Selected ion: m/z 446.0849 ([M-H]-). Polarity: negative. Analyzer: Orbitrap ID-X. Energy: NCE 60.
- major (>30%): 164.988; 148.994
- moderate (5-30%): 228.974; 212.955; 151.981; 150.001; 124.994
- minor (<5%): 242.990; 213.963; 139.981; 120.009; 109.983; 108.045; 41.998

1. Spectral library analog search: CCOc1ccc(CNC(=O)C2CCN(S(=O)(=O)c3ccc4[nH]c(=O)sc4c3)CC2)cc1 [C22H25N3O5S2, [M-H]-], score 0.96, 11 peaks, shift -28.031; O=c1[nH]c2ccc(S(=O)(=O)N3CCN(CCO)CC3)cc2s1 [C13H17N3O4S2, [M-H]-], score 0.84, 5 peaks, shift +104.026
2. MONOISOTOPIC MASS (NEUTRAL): 447.0923
3. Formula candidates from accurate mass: C12H23ClN5O9P (0.0 ppm), C20H21N3O5S2 (-0.2 ppm), C15H28Cl2N3O4PS (+1.5 ppm), C13H23F5NO6PS (+4.0 ppm); 150 CHNOPSFCl formulas within 5 ppm
4. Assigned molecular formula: C20H21N3O5S2
5. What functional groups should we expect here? amide; methoxy; sulfonamide; benzene ring; piperidine; thiazole
6. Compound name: N-(3-methoxyphenyl)-1-[(2-oxo-2,3-dihydro-1,3-benzothiazol-6-yl)sulfonyl]piperidine-4-carboxamide
7. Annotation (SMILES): O=C(Nc1cccc(OC)c1)C1CCN(S(=O)(=O)c2ccc3[nH]c(=O)sc3c2)CC1
